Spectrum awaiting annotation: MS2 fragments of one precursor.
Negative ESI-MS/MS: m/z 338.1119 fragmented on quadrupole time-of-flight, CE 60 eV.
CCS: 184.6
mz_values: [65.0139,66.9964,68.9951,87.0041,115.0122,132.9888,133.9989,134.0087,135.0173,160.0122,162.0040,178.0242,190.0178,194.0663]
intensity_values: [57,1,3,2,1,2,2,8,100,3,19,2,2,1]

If [M-H]- is correct, the neutral compound is 338.1119 + 1.0073 = 339.1192 Da.
formula_candidates=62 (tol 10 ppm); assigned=C16H16F3N3O2; error=-0.8 ppm; rdbe=9
Going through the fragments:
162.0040 C5HF3N2O-, loss of C11H14NO
135.0173 C4H2F3N2-, loss of C12H13NO2
134.0087 C4HF3N2-, loss of C12H14NO2
68.9951 CF3-, loss of C15H15N3O2
65.0139 C3HN2-, loss of C13H14F3NO2
For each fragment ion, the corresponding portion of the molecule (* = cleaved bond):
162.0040 *C(=O)c1cc(C(F)(F)F)n[nH]1
135.0173 *c1cc(C(F)(F)F)n[nH]1
134.0087 *c1cc(C(F)(F)F)n[nH]1
68.9951 *C(F)(F)F
Best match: O=C(c1cc(C(F)(F)F)n[nH]1)N1CCC(CO)(c2ccccc2)C1 [C16H16F3N3O2]
